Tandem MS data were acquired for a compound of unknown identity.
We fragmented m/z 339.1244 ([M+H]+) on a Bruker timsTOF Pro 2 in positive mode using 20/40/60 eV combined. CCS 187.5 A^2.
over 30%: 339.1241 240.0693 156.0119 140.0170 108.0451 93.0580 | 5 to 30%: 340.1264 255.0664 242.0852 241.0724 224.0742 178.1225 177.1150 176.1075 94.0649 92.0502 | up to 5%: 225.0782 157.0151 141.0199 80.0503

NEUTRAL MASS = 338.1161
PRECURSOR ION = C13H19N6O3S+
FRAGMENTS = 240.0693 C11H14NO3S+; 156.0119 C6H6NO2S+; 140.0170 C6H6NOS+; 93.0580 C6H7N+; 92.0502 C6H6N+
FORMULA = C13H18N6O3S
RDBE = 8
GROUPS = amide; sulfonamide; benzene ring
SMILES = CCC(C)C(=O)Nc1ccc(S(=O)(=O)Nc2nnn(C)n2)cc1
